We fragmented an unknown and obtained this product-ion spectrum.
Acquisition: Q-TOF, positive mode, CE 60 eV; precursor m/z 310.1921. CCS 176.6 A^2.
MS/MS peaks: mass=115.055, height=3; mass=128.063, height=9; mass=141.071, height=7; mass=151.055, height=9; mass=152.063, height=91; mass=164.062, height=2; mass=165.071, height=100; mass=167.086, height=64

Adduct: [M+H]+
Formula: C19H23N3O
Smiles: NC(=O)N1CCCN(Cc2cccc(-c3ccccc3)c2)CC1
